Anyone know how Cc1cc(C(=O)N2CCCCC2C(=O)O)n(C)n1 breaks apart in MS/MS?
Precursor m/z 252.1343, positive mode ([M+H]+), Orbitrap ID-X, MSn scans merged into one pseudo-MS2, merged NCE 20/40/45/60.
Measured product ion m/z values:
{"MZ": [41.0386,42.0338,54.0338,56.0494,69.0697,80.0368,82.0287,84.0806,97.0759,112.0756,123.0552,128.0705,141.0657,252.1342], "int": [3,8,39,10,7,4,2,17,27,2,100,12,25,64], "ion": ["C3H5+","C2H4N+","C3H4N+","C3H6N+","C5H9+","C4H4N2+","C4H4NO+","C5H10N+","C5H9N2+","C6H10NO+","C6H7N2O+","C6H10NO2+","","C12H18N3O3+"]}
